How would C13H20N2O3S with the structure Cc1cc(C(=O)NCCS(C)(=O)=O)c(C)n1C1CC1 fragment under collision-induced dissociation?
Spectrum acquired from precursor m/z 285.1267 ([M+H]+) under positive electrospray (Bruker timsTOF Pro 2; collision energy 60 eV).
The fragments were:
mz 93.058; abundance 1000
mz 77.039; abundance 587
mz 94.065; abundance 403
mz 91.054; abundance 376
mz 93.070; abundance 323
mz 118.066; abundance 273
mz 120.045; abundance 267
mz 122.061; abundance 252
mz 121.052; abundance 251
mz 162.091; abundance 249
mz 79.054; abundance 194
mz 117.070; abundance 190
mz 120.049; abundance 165
mz 122.051; abundance 153
mz 108.081; abundance 148
mz 108.086; abundance 140
mz 79.057; abundance 135
mz 95.073; abundance 129
mz 132.080; abundance 127
mz 91.059; abundance 120
Ion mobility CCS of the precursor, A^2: 237.4
